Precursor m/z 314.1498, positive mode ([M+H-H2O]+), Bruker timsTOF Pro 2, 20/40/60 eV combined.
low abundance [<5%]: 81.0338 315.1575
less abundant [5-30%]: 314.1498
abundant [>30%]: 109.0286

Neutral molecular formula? C17H21N3O4
Assigned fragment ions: 109.0286 C6H5O2+, 81.0338 C5H5O+
functional_groups: amide; alcohol; piperidine; furan
Structure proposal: Cc1cc(C(=O)N2CCCC(O)(Cc3nc(C4CC4)no3)C2)co1
